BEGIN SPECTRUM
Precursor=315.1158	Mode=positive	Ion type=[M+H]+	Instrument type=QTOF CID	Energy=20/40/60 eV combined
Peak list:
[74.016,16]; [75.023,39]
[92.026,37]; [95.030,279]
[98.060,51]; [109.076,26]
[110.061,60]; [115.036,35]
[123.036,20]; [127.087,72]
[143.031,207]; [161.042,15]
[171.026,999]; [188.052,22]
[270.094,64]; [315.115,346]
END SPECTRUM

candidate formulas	C8H20FN6O2PS (-1.5 ppm), C9H20ClFN6OS (-2.1 ppm), C14H16F2N2O4 (+2.3 ppm), C9H19FN4O5S (+8.0 ppm); 51 CHNOPSFCl formulas within 10 ppm
formula	C14H16F2N2O4
smiles	NC(=O)C1(O)CCN(C(=O)c2cccc(OC(F)F)c2)CC1
